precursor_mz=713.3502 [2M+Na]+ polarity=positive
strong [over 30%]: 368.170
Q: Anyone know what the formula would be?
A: C17H23N5O3
Q: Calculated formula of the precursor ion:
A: C34H46N10NaO6+
Q: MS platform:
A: Bruker timsTOF Pro 2
Q: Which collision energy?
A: 40 eV
Q: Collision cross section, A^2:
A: 262.8
